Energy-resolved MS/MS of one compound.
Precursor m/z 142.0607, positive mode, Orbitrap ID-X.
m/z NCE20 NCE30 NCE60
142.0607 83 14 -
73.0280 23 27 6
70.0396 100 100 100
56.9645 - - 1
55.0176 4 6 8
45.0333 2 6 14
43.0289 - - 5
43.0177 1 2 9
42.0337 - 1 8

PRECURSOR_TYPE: [M+H]+
Molecular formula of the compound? C5H7N3O2
Any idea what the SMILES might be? O=C(O)CCn1ccnn1
